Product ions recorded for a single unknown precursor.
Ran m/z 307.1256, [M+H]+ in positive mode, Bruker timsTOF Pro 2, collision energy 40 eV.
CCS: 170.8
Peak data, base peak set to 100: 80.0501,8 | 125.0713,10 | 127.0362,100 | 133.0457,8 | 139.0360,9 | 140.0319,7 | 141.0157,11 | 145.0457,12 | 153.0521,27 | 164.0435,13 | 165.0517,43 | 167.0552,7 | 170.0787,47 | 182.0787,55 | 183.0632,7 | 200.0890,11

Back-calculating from [M+H]+, 307.1256 - 1.0073 yields a neutral mass of 306.1183 Da.
41 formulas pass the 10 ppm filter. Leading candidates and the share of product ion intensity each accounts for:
C16H16F2N2O2 +1.1 ppm, 100%
C11H14N8O3 -1.8 ppm, 95%
C9H13F3N8O +6.1 ppm, 100%
C12H12F2N8 +9.9 ppm, 100%
Fragment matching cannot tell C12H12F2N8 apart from C16H16F2N2O2; the correct formula is C16H16F2N2O2 (+1.1 ppm, RDBE 9).
Here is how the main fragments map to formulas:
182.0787 C10H10F2N+, loss of C6H7NO2
170.0787 C9H10F2N+, loss of C7H7NO2
165.0517 C10H7F2+, loss of C6H10N2O2
164.0435 C10H6F2+, loss of C6H11N2O2
153.0521 C9H7F2+, loss of C7H10N2O2
145.0457 C7H7F2O+, loss of C9H10N2O
127.0362 C7H5F2+, loss of C9H12N2O2
Substructure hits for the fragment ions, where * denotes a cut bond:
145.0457 *OC(*)c1ccc(F)c(F)c1
127.0362 *C(*)c1ccc(F)c(F)c1
With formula C16H16F2N2O2, the structure that explains the spectrum is N#CC1(CC(=O)NC2CCOC2c2ccc(F)c(F)c2)CC1.
